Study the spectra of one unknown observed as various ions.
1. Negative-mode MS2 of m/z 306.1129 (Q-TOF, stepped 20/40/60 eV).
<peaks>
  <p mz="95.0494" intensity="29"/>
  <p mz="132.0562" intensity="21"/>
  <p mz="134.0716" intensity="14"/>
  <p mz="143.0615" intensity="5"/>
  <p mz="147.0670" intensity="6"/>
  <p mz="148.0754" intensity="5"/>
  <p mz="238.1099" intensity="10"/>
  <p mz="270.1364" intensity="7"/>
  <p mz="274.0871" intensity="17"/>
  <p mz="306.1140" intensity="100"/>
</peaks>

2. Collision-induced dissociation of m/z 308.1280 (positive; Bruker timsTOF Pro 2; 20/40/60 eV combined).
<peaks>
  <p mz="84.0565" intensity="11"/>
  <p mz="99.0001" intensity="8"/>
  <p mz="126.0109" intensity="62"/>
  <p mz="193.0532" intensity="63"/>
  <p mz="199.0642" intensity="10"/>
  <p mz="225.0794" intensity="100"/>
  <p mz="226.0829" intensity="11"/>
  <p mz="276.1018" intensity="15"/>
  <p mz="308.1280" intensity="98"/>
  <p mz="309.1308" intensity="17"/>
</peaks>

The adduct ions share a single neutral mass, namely 307.1202 from 306.1129 as [M-H]-, 307.1207 from 308.1280 as [M+H]+.
FORMULA	C14H18ClN5O
FRAGMENTS	from the [M-H]- precursor, 274.0871 C13H13ClN5-; 238.1099 C13H12N5-; 134.0716 C7H8N3-; 132.0562 C7H6N3-; 95.0494 C6H7O-
SMILES	COC1CC(c2nc(C)n[nH]2)N(Cc2ccncc2Cl)C1
